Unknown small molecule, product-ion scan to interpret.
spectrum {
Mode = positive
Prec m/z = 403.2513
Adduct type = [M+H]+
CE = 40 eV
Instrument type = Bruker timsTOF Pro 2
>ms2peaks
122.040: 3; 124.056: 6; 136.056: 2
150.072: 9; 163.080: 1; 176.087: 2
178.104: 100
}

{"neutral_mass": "402.2431", "formula": "C22H31FN4O2", "rdbe": "9", "groups": "amide, aniline nitrogen, benzene ring, piperidine, aryl fluoride", "name": "4-(3-tert-butyl-1,2,4-oxadiazol-5-yl)-N-[1-(3-fluorophenyl)piperidin-4-yl]-N-methylbutanamide", "smiles": "CN(C(=O)CCCc1nc(C(C)(C)C)no1)C1CCN(c2cccc(F)c2)CC1"}
